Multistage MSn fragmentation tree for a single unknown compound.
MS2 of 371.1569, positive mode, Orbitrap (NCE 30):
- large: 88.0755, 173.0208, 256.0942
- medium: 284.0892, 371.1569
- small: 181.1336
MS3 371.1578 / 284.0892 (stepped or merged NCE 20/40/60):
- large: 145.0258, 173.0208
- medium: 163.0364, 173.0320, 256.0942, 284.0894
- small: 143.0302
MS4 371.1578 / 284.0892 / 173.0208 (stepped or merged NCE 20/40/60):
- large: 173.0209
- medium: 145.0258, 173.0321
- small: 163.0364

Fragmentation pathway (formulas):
C18H22F3N2O3+, minus C4H9NO gives C14H13F3NO2+, minus C6H9NO gives C8H4F3O+
1. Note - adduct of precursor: [M+H]+
2. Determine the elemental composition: C18H21F3N2O3
3. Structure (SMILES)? O=C(c1cccc(C(F)(F)F)c1)N1CCC(C(=O)N2CCOCC2)CC1
